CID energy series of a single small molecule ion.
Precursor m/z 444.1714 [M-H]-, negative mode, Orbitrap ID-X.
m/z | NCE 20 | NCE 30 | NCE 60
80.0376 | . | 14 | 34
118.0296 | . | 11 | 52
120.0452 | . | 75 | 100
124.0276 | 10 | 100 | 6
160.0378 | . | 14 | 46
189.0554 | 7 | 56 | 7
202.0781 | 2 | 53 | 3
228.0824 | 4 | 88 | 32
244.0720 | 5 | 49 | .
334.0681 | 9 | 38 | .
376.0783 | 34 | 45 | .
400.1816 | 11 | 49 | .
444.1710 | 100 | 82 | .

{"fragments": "400.1816 C25H23FN3O-; 244.0720 C12H10N3O3-; 202.0781 C11H9FN3-; 124.0276 C5H4N2O2-; 80.0376 C4H4N2-", "formula": "C26H24FN3O3", "smiles": "O=C(O)c1cnc(CN(Cc2ccc(F)cc2)Cc2ccc(OCc3ccccc3)cc2)[nH]1"}
